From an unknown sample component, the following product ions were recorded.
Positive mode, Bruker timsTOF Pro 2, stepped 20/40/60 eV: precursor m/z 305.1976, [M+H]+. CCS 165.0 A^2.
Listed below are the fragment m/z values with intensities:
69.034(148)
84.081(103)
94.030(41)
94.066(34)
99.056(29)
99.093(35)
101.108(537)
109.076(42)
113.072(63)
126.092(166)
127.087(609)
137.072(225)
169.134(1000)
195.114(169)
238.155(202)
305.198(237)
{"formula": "C16H24N4O2", "groups": "amide; urea", "smiles": "O=C(NCCn1cccc1)N1CCCN(C(=O)C2CC2)CC1"}
